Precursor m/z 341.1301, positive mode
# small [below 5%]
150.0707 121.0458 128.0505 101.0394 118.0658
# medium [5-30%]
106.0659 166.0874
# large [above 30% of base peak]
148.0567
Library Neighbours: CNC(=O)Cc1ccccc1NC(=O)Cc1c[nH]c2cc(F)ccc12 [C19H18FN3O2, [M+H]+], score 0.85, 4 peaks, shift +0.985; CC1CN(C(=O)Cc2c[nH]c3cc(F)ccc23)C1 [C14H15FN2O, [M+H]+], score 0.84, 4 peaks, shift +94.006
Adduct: [M+H]+
Candidate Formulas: C19H17FN2O3 (+1.5 ppm), C16H22Cl2N4 (+2.0 ppm), C7H17F5N8S (+3.3 ppm), C14H17F5N2O2 (+5.3 ppm), C14H26ClFN2S2 (+5.4 ppm); 72 CHNOPSFCl formulas within 10 ppm
Formula: C19H17FN2O3
Smiles: O=C(O)CCc1ccc(NC(=O)Cc2c[nH]c3ccc(F)cc23)cc1
Instrument: Bruker timsTOF Pro 2
Collision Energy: 40 eV
Ccs: 185.8
